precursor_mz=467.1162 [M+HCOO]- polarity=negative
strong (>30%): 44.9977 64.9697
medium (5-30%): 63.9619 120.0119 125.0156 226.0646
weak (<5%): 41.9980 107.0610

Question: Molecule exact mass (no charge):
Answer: 422.1179
Question: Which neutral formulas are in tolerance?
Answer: C19H23ClN4O3S (+0.1 ppm), C14H26ClF2N2O6P (-1.2 ppm), C11H21F3N6O6S (-3.7 ppm); 121 CHNOPSFCl formulas within 5 ppm
Question: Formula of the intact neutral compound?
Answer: C19H23ClN4O3S
Question: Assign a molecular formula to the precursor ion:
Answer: C20H24ClN4O5S-
Question: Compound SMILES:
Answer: O=C(Cc1ccccc1Cl)NCCS(=O)(=O)N1CCN(c2ccccn2)CC1
Question: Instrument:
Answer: Orbitrap ID-X
Question: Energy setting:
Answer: NCE 60%
